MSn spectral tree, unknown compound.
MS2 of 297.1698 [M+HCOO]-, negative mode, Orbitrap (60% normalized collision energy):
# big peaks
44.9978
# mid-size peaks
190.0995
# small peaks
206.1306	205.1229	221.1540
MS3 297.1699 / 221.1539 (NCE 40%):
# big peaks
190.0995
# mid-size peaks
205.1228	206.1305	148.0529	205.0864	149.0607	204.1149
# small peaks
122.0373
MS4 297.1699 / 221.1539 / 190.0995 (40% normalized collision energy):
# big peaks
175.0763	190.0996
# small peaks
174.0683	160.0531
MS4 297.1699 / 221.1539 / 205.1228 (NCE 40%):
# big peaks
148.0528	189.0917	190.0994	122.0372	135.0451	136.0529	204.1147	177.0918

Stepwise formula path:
C16H25O5-, minus C2H4O3 gives C14H21O2-, minus C2H7 gives C12H14O2-
C16H25O5-, minus C2H4O3 gives C14H21O2-, minus CH4 gives C13H17O2-
- Best-fit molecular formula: C15H24O3
- Biosynthetic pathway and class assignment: Terpenoids > Sesquiterpenoids
- Can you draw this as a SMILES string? CC1=CC(=O)C2C(C)(C)CCCC2(C)C1(O)CO
- So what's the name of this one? 9alpha,11-Dihydroxydrim-7-en-6-one
- Note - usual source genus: Aspergillus
